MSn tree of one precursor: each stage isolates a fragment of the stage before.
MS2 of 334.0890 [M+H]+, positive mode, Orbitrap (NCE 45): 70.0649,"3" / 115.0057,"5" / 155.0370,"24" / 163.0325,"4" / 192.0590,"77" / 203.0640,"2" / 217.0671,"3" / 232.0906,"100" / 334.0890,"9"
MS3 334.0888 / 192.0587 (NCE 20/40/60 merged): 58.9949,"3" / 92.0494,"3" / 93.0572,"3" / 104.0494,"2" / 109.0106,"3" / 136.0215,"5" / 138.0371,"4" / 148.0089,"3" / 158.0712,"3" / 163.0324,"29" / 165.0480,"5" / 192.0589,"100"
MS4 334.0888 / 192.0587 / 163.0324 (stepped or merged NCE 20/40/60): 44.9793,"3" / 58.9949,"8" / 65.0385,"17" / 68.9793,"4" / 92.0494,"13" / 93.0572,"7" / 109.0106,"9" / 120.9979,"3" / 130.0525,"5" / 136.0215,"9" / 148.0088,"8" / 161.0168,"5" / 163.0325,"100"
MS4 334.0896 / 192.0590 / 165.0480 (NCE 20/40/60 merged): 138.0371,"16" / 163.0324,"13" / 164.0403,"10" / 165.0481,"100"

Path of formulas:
C15H17ClN5S+, minus C6H7ClN2 gives C9H10N3S+, minus CH3N gives C8H7N2S+
C15H17ClN5S+, minus C6H7ClN2 gives C9H10N3S+, minus CHN gives C8H9N2S+
1. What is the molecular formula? C15H16ClN5S
2. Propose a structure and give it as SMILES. Cc1sc2ncnc(N3CC(Cn4cc(Cl)cn4)C3)c2c1C
